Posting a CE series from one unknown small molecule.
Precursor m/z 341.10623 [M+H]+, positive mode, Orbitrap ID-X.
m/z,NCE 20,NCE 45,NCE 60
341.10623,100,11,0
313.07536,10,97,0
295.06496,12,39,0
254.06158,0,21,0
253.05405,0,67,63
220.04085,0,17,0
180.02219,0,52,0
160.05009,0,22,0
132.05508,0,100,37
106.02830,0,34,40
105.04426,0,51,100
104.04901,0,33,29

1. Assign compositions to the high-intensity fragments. 313.07536 C15H13N4O2S+; 295.06496 C15H11N4OS+; 253.05405 C13H9N4S+
2. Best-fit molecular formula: C17H16N4O2S
3. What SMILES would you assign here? CCOC(=O)CSc1nnc(-c2cccnc2)n1-c1ccccc1
